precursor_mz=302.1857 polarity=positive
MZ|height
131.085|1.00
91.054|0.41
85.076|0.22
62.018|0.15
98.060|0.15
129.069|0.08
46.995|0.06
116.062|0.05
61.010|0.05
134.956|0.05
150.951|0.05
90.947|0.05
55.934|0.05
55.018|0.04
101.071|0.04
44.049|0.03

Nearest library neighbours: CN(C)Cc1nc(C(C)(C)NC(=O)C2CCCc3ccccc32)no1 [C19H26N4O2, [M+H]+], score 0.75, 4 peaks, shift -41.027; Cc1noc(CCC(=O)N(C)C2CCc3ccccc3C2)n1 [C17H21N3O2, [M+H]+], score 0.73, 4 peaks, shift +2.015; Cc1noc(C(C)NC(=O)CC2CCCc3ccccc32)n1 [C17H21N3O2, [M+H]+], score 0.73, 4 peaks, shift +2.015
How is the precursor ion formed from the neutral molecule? [M+H]+
Monoisotopic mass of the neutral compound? 301.1790
Assigned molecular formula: C17H23N3O2
MS2 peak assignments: 131.085 C10H11+, 129.069 C10H9+, 98.060 C5H8NO+, 91.054 C7H7+, 85.076 C4H9N2+
The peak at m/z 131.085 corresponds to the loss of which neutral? C7H13N3O2
Degree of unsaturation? 8
Structure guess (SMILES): O=C1CCN(CC(=O)NC2CCCc3ccccc32)CCN1
Which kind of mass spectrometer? Orbitrap ID-X
CE: NCE 60
